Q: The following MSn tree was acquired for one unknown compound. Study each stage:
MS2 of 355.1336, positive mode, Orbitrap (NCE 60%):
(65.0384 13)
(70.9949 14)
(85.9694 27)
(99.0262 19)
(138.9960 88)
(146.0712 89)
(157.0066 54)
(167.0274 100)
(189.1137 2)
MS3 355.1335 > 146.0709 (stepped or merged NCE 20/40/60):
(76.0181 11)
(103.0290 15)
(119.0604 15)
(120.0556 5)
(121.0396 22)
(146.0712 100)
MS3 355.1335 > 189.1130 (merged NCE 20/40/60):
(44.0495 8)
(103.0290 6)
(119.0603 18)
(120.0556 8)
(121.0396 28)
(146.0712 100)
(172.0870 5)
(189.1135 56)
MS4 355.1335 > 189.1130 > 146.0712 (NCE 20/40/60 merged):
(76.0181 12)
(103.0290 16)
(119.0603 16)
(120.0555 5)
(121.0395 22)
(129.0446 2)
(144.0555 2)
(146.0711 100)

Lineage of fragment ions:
C17H19N6OS+ -(C9H11N3OS)-> C8H8N3+
C17H19N6OS+ -(C7H6N2OS)-> C10H13N4+ -(C2H5N)-> C8H8N3+
Q: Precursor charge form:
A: [M+H]+
Q: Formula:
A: C17H18N6OS
Q: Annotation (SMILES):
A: N#Cc1ccc(N2CCN(C(=O)Nc3nc(C4CC4)cs3)CC2)nc1
